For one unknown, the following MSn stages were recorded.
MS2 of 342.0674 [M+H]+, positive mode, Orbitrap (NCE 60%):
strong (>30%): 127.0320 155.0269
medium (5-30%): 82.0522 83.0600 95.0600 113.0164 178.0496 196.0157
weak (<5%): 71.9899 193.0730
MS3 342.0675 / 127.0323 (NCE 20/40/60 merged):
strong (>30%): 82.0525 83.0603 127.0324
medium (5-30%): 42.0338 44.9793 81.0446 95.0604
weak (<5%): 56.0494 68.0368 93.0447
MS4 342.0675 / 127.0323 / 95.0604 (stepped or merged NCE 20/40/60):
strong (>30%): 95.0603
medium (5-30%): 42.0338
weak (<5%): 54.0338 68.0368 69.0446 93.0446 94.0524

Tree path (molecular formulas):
C14H17ClN3O3S+, minus C9H10ClNO3 gives C5H7N2S+, minus S gives C5H7N2+
formula	C14H16ClN3O3S
smiles	COc1cc(OC)c(NC(=O)CSc2nccn2C)cc1Cl
